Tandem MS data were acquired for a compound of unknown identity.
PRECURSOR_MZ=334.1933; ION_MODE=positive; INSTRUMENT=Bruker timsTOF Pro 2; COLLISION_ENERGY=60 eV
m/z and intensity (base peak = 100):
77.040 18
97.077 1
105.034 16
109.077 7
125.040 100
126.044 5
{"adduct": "[M+H]+", "neutral_mass": "333.1853", "precursor_ion": "C18H25FN3O2+", "fragments": "125.040 C7H6FO+", "formula": "C18H24FN3O2", "rdbe": "8", "groups": "secondary amine, benzene ring, pyrazole, aryl fluoride", "name": "(2R,3S)-2-(1,5-dimethyl-1H-pyrazol-4-yl)-N-[(4-ethoxy-3-fluorophenyl)methyl]oxolan-3-amine", "smiles": "CCOc1ccc(CNC2CCOC2c2cnn(C)c2C)cc1F"}
